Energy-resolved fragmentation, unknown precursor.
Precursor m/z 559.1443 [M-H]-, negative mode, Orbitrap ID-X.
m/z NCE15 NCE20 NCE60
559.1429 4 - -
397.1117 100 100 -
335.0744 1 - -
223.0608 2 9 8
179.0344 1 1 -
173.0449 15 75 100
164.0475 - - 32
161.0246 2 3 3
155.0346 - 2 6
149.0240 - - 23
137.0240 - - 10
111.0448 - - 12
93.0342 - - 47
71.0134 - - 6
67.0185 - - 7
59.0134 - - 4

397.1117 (C18H21O10-) dominates at low energy and 173.0449 (C7H9O5-) at high energy.
Interpreted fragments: 397.1117 C18H21O10-; 173.0449 C7H9O5-; 164.0475 C9H8O3-; 149.0240 C8H5O3-; 111.0448 C6H7O2-; 93.0342 C6H5O-. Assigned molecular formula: C27H28O13. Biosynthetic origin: Shikimates and Phenylpropanoids / Phenylpropanoids (C6-C3) / Cinnamic acids and derivatives. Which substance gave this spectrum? 5-O-caffeoyl-4-O-sinapoylquinic acid. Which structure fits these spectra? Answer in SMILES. COc1cc(C=CC(=O)OC2C(O)CC(O)(C(=O)O)CC2OC(=O)C=Cc2ccc(O)c(O)c2)cc(OC)c1O.
